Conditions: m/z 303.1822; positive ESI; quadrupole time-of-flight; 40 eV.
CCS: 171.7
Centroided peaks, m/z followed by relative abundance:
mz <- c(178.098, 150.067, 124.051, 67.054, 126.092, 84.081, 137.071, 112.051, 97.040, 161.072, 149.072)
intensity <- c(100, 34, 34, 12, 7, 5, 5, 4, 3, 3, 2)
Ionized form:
[M+H]+
Molecular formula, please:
C16H22N4O2
2D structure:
c1(N2CCCC(NC(=O)CC3C=CCC3)C2)ncc[nH]c1=O
